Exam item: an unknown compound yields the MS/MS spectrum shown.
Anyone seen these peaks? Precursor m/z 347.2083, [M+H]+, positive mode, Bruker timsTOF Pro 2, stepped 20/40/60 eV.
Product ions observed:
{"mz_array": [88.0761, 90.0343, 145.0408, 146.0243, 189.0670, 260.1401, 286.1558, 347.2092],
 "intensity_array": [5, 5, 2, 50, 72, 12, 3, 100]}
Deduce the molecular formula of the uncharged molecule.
C18H26N4O3
Predicted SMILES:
CC1(C)CN(c2nc3ccccc3c(=O)n2CCO)CCN1CCO
